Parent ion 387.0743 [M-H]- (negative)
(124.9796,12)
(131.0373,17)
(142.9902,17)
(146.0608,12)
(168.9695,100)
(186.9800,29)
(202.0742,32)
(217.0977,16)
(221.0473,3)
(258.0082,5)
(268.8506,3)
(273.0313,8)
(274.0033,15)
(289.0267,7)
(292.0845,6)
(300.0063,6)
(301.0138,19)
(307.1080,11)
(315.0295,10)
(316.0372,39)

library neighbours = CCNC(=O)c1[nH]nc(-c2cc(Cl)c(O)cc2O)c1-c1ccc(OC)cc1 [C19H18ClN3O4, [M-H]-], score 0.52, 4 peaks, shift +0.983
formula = C19H17ClN2O5
fragments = 316.0372 C16H11ClNO4-, 202.0742 C11H10N2O2-, 142.9902 C6H4ClO2-
smiles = CCNC(=O)c1noc(-c2cc(Cl)c(O)cc2O)c1-c1ccc(OC)cc1
instrument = Orbitrap ID-X
collision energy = 30% (normalized)
